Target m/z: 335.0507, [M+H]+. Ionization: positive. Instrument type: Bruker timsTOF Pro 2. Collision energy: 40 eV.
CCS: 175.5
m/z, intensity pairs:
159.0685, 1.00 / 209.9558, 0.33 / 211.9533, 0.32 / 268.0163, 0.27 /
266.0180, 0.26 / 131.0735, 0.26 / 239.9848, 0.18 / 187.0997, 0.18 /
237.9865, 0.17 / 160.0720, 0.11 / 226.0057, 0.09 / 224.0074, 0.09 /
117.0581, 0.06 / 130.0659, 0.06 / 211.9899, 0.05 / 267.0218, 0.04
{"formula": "C14H15BrN4O", "smiles": "O=C(CCn1cncn1)N1CCCc2cc(Br)ccc21"}
